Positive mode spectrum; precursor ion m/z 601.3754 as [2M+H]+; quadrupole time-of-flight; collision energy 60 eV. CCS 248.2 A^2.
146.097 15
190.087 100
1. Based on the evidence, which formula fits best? C18H24N2O2
2. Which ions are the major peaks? 190.087 C11H12NO2+, 146.097 C10H12N+
3. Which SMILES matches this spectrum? CC(NCC1(C2CC2)CC1)c1ccc(N2CCOC2=O)cc1
